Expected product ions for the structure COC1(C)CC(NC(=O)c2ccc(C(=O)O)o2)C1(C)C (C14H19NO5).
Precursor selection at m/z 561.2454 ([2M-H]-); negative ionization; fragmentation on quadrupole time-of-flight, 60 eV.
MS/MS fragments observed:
below 5%: 108.0448 109.0161 176.1084 194.1198 208.1344 | 5-30%: 204.1029 | above 30% of base peak: 110.0240 136.0401 164.0716 236.1295
Collision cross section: 239.5
